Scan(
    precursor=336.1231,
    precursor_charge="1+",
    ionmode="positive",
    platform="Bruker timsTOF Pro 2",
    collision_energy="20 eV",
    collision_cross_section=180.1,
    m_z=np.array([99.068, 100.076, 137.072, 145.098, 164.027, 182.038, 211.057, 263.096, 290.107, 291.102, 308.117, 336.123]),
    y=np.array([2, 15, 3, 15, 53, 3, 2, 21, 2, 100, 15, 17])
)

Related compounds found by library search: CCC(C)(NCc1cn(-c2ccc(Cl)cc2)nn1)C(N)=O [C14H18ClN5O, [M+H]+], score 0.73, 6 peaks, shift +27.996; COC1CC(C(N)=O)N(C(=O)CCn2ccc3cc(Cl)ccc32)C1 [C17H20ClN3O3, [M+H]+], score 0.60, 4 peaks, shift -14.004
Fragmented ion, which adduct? [M+H]+
Neutral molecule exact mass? 335.1149
From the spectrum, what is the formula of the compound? C15H18ClN5O2
Which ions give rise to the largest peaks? 291.102 C14H16ClN4O+, 145.098 C6H13N2O2+, 137.072 C7H9N2O+, 100.076 C5H10NO+
What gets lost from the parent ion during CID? CH3NO (formamide (or NH3 + CO)) to 291.102
Structure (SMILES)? CC1OCCN(Cc2cn(-c3ccc(Cl)cc3)nn2)C1C(N)=O
